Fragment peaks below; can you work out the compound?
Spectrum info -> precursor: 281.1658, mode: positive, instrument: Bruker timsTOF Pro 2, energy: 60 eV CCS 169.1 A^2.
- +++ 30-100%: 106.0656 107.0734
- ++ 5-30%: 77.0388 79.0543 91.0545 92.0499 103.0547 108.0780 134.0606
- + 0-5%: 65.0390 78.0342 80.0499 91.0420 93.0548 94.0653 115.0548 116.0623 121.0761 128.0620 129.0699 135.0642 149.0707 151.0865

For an [M+H]+ ion, the uncharged species has mass 281.1658 - 1.0073 = 280.1585 Da.
14 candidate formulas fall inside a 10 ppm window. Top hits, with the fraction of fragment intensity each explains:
C15H21FN2O2 -0.7 ppm, 95%
C18H20N2O +3.4 ppm, 95%
C15H24N2OS -8.6 ppm, 95%
Tied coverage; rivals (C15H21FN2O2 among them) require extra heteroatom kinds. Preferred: C18H20N2O, +3.4 ppm, RDBE 10.
Identify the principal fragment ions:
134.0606 C8H8NO+, loss of C10H13N
116.0623 C9H8+, loss of C9H13N2O
107.0734 C7H9N+, loss of C11H12NO
106.0656 C7H8N+, loss of C11H13NO
103.0547 C8H7+, loss of C10H14N2O
92.0499 C6H6N+, loss of C12H15NO
91.0545 C7H7+, loss of C11H14N2O
79.0543 C6H7+, loss of C12H14N2O
77.0388 C6H5+, loss of C12H16N2O; phenyl
Rough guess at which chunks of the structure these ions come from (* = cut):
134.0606 *C(=O)Cc1ccc(C)nc1
116.0623 *C1(c2ccccc2)CC1
107.0734 *Cc1ccc(C)nc1
106.0656 *Cc1ccc(C)nc1
Result: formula C18H20N2O, SMILES Cc1ccc(CC(=O)NCC2(c3ccccc3)CC2)cn1
